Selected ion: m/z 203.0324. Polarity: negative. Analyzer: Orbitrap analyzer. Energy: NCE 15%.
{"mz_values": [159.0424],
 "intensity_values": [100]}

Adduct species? [M-H]-
State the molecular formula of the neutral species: C9H7F3O2
Compute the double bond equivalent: 5
Report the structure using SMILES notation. O=C(O)Cc1cccc(C(F)(F)F)c1
